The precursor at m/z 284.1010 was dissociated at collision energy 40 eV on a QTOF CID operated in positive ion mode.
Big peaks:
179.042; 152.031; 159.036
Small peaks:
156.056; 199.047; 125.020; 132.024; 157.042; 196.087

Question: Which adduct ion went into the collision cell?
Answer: [M+H]+
Question: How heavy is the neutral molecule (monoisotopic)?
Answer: 283.0932
Question: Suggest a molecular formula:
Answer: C13H12F3N3O
Question: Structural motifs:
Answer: amide; aniline nitrogen; nitrile; benzene ring; trifluoromethyl
Question: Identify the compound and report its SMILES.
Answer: C=CCNC(=O)CNc1ccc(C(F)(F)F)c(C#N)c1
